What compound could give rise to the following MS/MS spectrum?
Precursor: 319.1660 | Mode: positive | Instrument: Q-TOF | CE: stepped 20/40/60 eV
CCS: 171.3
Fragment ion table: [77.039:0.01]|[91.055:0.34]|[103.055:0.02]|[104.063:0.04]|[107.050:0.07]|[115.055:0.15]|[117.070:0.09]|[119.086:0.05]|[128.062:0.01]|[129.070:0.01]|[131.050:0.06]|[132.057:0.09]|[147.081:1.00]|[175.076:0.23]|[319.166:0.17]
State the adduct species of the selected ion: [M+H]+. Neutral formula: C17H22N2O4. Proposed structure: CNC(=O)C1CN(C(=O)C2(c3cccc(OC)c3)CC2)CCO1.
